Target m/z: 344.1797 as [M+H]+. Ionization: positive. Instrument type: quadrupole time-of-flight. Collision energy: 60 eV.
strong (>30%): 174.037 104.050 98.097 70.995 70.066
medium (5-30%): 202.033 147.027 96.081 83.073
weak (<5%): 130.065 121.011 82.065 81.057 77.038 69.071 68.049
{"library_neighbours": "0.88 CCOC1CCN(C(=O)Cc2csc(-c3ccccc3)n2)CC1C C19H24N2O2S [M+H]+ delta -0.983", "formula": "C19H25N3OS", "fragments": "174.037 C10H8NS+; 98.097 C6H12N+; 70.066 C4H8N+", "smiles": "C1CN(C)CCC1N(CC)C(=O)Cc1csc(-c2ccccc2)n1"}
